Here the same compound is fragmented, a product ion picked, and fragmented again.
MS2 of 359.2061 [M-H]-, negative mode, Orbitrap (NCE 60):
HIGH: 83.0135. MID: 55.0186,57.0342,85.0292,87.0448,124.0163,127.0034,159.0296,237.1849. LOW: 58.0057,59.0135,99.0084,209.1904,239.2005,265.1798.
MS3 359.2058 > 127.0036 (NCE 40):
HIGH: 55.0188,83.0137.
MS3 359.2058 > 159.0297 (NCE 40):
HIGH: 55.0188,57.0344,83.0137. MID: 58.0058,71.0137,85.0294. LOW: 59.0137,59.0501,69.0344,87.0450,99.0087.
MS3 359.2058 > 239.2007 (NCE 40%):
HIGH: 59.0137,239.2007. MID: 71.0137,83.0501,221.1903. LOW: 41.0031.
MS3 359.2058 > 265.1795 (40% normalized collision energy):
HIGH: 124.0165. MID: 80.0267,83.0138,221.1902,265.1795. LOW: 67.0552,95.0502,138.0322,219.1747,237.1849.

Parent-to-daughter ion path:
C18H31O7- -(C13H28O3)-> C5H3O4-
C18H31O7- -(C12H24O2)-> C6H7O5-
C18H31O7- -(C3H4O5)-> C15H27O2-
C18H31O7- -(C2H6O4)-> C16H25O3-
1. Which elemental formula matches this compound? C18H32O7
2. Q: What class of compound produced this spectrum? Organic acids and derivatives > Carboxylic acids and derivatives > Tricarboxylic acids and derivatives
3. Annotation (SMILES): CCCCCCCCCCC(C(=O)O)C(O)(CCC(=O)OC)C(=O)O
